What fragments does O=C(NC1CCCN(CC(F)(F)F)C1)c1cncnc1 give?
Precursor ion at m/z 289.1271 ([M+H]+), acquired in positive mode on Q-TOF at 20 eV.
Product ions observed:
s 30-100%	166.0844 289.1279
m 5-30%	181.0952 190.0981
w 0-5%	107.0246 109.0402
